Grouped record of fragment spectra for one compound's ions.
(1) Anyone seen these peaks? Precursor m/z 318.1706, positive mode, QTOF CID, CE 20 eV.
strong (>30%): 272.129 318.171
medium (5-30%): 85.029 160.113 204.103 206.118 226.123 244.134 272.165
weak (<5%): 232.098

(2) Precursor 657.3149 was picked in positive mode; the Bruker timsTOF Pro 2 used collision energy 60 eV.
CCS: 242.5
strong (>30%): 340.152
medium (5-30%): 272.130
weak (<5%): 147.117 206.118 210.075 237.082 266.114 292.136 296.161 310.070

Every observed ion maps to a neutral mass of 317.1633 from 318.1706 as [M+H]+; 317.1628 from 657.3149 as [2M+Na]+.
formula: C18H23NO4
fragments: from the [2M+Na]+ precursor, 340.152 C18H23NNaO4+, 296.161 C17H23NNaO2+, 272.130 C16H18NO3+, 266.114 C15H17NNaO2+, 206.118 C12H16NO2+
smiles: CCOC1CC1C(=O)N1CCC(C(=O)O)(c2ccccc2)CC1
